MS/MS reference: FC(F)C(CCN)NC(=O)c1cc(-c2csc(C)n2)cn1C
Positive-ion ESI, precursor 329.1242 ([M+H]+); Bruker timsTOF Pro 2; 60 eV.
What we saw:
92.0497, 11% <C6H6N+>; 94.9952, 16%; 104.0499, 16%; 109.0110, 23%; 136.0219, 100%; 138.0375, 4%; 150.0377, 5%; 162.0251, 25% <C8H6N2S+>; 164.0173, 4%; 177.0485, 17% <C9H9N2S+>; 190.0204, 12%; 205.0436, 18% <C10H9N2OS+>
